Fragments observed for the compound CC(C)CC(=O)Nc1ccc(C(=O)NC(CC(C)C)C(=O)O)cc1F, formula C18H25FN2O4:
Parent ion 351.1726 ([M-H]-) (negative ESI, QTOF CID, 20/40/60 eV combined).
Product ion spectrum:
{"ms2": [[307.182,100.0,"C17H24FN2O2-"],[351.172,90.2,"C18H24FN2O4-"],[174.092,59.7,"C11H12NO-"],[194.099,10.8,"C11H13FNO-"],[158.060,6.7,"C10H8NO-"],[131.037,4.3,"C8H5NO-"],[287.175,3.5,"C17H23N2O2-"]]}
